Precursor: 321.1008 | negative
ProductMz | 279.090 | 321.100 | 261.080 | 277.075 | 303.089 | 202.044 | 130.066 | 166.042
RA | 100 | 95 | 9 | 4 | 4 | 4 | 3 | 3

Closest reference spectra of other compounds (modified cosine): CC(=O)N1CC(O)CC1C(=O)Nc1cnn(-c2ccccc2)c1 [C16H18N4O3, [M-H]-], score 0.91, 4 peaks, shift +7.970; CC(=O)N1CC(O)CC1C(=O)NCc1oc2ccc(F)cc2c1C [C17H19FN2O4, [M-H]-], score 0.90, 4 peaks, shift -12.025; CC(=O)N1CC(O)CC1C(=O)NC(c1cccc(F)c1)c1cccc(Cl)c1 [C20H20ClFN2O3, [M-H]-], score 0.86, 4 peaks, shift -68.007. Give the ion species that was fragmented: [M-H]-. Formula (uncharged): C16H19ClN2O3. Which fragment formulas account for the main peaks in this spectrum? 279.090 C14H16ClN2O2-, 277.075 C14H14ClN2O2-, 261.080 C14H14ClN2O-. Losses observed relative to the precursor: C2H2O (ketene) to 279.090. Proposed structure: CC(=O)N1CC(O)CC1C(=O)NC1(c2cccc(Cl)c2)CC1. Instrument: Bruker timsTOF Pro 2. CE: 20/40/60 eV combined. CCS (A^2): 186.1.
